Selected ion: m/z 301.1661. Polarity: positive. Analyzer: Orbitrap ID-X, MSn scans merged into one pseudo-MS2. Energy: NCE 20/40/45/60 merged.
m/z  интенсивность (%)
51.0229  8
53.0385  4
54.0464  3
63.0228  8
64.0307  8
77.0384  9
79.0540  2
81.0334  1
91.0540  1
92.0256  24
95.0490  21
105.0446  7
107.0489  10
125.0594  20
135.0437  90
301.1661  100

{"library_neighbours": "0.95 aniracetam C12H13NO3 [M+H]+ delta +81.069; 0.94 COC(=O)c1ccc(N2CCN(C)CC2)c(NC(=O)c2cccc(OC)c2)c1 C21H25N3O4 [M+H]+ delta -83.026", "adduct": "[M+H]+", "formula": "C16H20N4O2", "fragments": "135.0437 C8H7O2+, 107.0489 C7H7O+, 105.0446 C6H5N2+, 95.0490 C6H7O+, 92.0256 C6H4O+, 77.0384 C6H5+, 64.0307 C5H4+, 63.0228 C5H3+", "name": "7-(3-METHOXYBENZOYL)-3-(PROPAN-2-YL)-5H,6H,7H,8H-[1,2,4]TRIAZOLO[4,3-A]PYRAZINE", "smiles": "COc1cccc(C(=O)N2CCn3c(nnc3C(C)C)C2)c1"}
